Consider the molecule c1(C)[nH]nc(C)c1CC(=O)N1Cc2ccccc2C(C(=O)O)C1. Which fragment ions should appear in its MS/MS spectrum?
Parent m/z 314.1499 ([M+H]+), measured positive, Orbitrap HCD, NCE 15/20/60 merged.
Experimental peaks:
strong (>30%): 109.0757 314.1498
medium (5-30%): 68.0492 130.0649 132.0806 178.0863 268.1444
weak (<5%): 137.0709
